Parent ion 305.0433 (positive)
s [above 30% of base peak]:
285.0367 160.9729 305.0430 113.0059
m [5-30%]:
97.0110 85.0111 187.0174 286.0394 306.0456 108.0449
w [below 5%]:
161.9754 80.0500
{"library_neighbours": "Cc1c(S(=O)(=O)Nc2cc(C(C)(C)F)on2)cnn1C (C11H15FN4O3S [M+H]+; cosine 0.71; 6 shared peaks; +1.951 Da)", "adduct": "[M+H]+", "candidate_formulas": "C12H17O3PS2 (+1.2 ppm), C11H13FN2O3S2 (+2.8 ppm), C13H8N2O7 (+9.4 ppm); 76 CHNOPSFCl formulas within 10 ppm", "formula": "C11H13FN2O3S2", "fragments": "285.0367 C11H13N2O3S2+; 187.0174 C6H7N2O3S+; 160.9729 C5H5O2S2+; 108.0449 C6H6NO+; 97.0110 C5H5S+; 85.0111 C4H5S+; 80.0500 C5H6N+", "neutral_losses": "FH (hydrogen fluoride) to 285.0367", "rdbe": "6", "smiles": "Cc1ccsc1S(=O)(=O)Nc1cc(C(C)(C)F)on1", "instrument": "Bruker timsTOF Pro 2", "collision_energy": "stepped 20/40/60 eV"}
